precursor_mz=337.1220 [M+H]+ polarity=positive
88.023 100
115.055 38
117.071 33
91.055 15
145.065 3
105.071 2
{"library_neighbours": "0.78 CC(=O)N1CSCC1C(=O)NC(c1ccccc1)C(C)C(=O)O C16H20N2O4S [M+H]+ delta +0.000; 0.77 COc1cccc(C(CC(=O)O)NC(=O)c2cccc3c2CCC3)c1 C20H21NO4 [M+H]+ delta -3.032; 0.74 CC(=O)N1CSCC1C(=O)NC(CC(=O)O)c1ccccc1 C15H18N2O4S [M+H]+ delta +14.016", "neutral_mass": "336.1144", "formula": "C16H20N2O4S", "fragments": "145.065 C10H9O+, 117.071 C9H9+, 115.055 C9H7+, 91.055 C7H7+, 88.023 C3H6NS+", "diagnostic_ions": "91.055 = benzyl/tropylium", "groups": "carboxylic acid; amide; thioether; benzene ring", "name": "3-[(3-acetyl-1,3-thiazolidin-4-yl)formamido]-2-benzylpropanoic acid", "smiles": "c1(CC(CNC(=O)C2CSCN2C(C)=O)C(=O)O)ccccc1", "instrument": "Bruker timsTOF Pro 2", "collision_energy": "60 eV", "ccs": "170.4"}
